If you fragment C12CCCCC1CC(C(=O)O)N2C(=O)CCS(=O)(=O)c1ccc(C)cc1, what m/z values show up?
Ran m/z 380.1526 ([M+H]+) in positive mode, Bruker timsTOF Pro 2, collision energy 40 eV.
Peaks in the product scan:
tall (30-100%): 124.1126 [C8H14N+]	139.0216 [C7H7OS+] | medium (5-30%): 141.0180	170.1182 [C9H16NO2+]	178.1231 [C11H16NO+] | short (0-5%): 74.0238 [C2H4NO2+]	111.0264 [C6H7S+]	211.0427 [C10H11O3S+]
CCS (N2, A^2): 190.8
